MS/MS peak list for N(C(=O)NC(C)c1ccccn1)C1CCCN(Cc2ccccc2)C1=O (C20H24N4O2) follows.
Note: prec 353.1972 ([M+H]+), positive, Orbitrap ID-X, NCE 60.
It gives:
Minor [up to 5%]: 96.044 [C5H6NO+],149.071 [C8H9N2O+] | Moderate [5 to 30%]: 70.065 [C4H8N+],160.112 [C11H14N+] | Major [over 30%]: 91.054 [C7H7+],106.065 [C7H8N+]
